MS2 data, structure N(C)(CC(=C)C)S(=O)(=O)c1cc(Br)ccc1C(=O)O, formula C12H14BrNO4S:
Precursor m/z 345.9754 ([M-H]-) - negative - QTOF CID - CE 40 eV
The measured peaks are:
data:
  78.9188: 100
  154.9494: 17
  218.9120: 65
